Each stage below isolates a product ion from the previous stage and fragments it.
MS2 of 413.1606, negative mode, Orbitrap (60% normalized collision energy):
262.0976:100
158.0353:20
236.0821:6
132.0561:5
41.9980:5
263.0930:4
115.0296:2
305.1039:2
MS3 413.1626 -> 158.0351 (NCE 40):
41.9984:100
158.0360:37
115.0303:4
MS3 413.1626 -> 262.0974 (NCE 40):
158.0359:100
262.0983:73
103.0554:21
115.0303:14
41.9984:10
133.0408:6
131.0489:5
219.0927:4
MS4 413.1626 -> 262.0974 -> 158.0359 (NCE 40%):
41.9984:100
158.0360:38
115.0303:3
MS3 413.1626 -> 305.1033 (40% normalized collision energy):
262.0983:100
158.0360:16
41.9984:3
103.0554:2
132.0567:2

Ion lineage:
C24H21N4O3- -(C16H17NO2)-> C8H4N3O-
C24H21N4O3- -(C8H9NO2)-> C16H12N3O- -(C8H8)-> C8H4N3O-
C24H21N4O3- -(C7H8O)-> C17H13N4O2-
{"adduct": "[M-H]-", "formula": "C24H22N4O3", "smiles": "c1cc(C(=O)Nc2ccnc3[nH]ccc23)ccc1C(C)NC(=O)OCc1ccccc1"}
